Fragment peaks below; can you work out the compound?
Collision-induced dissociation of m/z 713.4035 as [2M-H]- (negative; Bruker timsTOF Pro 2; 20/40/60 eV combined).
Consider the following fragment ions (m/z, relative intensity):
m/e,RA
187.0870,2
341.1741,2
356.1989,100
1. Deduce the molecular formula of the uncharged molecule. C20H27N3O3
2. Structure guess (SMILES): COc1cccc(-c2nc(C(=O)NCC3(C(O)C(C)C)CC3)c(C)[nH]2)c1
